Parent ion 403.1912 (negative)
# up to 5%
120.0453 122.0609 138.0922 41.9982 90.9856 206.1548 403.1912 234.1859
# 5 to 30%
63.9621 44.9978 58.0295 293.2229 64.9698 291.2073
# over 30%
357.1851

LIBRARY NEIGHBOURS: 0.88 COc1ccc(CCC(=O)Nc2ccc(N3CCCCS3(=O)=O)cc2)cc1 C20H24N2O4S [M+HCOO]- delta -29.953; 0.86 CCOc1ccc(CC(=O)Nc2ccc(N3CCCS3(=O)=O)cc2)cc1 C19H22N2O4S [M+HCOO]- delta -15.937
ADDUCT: [M+HCOO]-
NEUTRAL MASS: 358.1926
FORMULA: C17H30N2O4S
RDBE: 4
GROUPS: amide; sulfone
SMILES: CC(=O)N1CC2(C1)C(C(=O)NC(C)(C)CC(C)(C)C)CCS2(=O)=O
NAME: 2-acetyl-5,5-dioxo-N-(2,4,4-trimethylpentan-2-yl)-5lambda6-thia-2-azaspiro[3.4]octane-8-carboxamide
INSTRUMENT: Orbitrap ID-X
COLLISION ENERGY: stepped or merged NCE 15/20/60
